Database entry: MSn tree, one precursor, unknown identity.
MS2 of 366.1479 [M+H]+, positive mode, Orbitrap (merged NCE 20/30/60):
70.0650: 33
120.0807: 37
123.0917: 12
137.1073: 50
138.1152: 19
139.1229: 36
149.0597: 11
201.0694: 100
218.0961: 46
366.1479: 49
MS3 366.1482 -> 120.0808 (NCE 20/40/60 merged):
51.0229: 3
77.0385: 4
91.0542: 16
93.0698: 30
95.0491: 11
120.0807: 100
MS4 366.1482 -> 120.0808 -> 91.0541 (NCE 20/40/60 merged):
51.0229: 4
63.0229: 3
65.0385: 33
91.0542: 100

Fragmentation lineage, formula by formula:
C17H24N3O4S+ -(C9H14N2O4S)-> C8H10N+ -(CH3N)-> C7H7+
FORMULA	C17H23N3O4S
SMILES	CCc1nn(C)c(CC)c1S(=O)(=O)NC(C(=O)O)c1cccc(C)c1
